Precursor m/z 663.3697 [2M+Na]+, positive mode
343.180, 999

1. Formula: C18H25FN2O2
2. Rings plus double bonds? 7
3. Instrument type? Bruker timsTOF Pro 2
4. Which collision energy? 60 eV
5. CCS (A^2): 245.8
